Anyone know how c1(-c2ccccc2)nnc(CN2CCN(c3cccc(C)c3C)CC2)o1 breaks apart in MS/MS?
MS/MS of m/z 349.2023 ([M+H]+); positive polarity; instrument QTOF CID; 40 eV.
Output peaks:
```
	160.1131/100 "C11H14N+"
	203.1554/98 "C13H19N2+"
	188.1318/51 "C12H16N2+"
	145.0894/14 "C10H11N+"
	132.0815/13 "C9H10N+"
	70.0656/10 "C4H8N+"
	144.0814/4 "C10H10N+"
	131.0731/3 "C9H9N+"
```
CCS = 187.6
